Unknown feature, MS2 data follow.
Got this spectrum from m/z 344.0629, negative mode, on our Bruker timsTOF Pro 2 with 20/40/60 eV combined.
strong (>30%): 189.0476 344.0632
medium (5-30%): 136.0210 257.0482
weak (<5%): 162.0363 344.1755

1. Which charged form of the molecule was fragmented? [M-H]-
2. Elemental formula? C15H12FN5O2S
3. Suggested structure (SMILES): c1cc(C(=O)Nc2nnc(CC)s2)nn(-c2ccc(F)cc2)c1=O
